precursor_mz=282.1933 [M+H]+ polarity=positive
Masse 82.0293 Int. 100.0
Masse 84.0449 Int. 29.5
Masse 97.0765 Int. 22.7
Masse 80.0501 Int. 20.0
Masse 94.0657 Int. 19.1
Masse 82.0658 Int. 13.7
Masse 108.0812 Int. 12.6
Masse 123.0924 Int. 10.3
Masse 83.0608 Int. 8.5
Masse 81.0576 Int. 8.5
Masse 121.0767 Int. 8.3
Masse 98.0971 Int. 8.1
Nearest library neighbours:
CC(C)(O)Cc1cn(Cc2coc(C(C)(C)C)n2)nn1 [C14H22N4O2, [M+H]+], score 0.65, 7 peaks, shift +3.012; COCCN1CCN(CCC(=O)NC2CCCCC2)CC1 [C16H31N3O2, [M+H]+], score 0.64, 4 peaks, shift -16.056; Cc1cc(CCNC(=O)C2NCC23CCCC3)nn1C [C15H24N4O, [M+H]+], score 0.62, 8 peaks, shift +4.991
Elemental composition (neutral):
C13H23N5O2
Product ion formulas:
97.0765 C5H9N2+; 94.0657 C6H8N+; 84.0449 C4H6NO+; 82.0293 C4H4NO+; 80.0501 C5H6N+
Proposed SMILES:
CC1CN(CC(C)(C)O)CCN1C(=O)c1cn(C)nn1
Instrument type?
Bruker timsTOF Pro 2
Which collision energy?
60 eV
CCS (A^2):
168.0
